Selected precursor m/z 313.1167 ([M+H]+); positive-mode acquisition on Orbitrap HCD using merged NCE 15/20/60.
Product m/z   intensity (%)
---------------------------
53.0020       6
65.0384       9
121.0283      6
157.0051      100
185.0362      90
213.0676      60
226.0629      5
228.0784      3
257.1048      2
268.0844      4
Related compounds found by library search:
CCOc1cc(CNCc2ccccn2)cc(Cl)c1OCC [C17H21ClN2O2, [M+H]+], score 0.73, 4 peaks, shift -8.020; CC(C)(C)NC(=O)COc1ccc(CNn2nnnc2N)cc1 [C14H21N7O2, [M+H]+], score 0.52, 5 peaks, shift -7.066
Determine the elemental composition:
C12H17ClN6O2
Can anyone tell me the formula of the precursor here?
C12H18ClN6O2+
Which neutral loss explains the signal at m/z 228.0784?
CH3N5
Q: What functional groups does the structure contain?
benzene ring, aryl chloride
Annotation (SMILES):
CCOc1cc(CNn2nnnc2N)cc(Cl)c1OCC
